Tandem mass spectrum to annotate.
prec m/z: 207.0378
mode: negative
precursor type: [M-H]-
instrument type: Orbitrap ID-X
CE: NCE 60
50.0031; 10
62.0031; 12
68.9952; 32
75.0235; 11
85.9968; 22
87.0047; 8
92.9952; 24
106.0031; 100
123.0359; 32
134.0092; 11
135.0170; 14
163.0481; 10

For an [M-H]- ion, the uncharged species has mass 207.0378 + 1.0073 = 208.0451 Da.
At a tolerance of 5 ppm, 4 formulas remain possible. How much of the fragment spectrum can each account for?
C5H12N4OS2 -0.8 ppm, 3%
C10H6F2N2O +1.2 ppm, 33%
C12H10ClF -2.1 ppm, 4%
C7H7F3N2O2 -4.3 ppm, 100%
Peak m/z 68.9952 is consistent with CF3-, a subformula of C7H7F3N2O2 but not of C10H6F2N2O.
Result: C7H7F3N2O2 explains the most MS/MS signal at -4.3 ppm, RDBE 4.
Diagnostic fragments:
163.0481 C6H6F3N2-, loss of carbon dioxide (CO2)
135.0170 C4H2F3N2-, loss of C3H4O2
134.0092 C4HF3N2-, loss of C3H5O2
123.0359 C6H4FN2-, loss of CH2F2O2
68.9952 CF3-, loss of C6H6N2O2
Substructures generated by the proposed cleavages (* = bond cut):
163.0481 *c1cnn(CC)c1C(F)(F)F
135.0170 *c1cnn(*)c1C(F)(F)F
134.0092 *c1cnn(*)c1C(F)(F)F
68.9952 *C(F)(F)F
Answer: C7H7F3N2O2, CCn1ncc(C(=O)O)c1C(F)(F)F
Isomeric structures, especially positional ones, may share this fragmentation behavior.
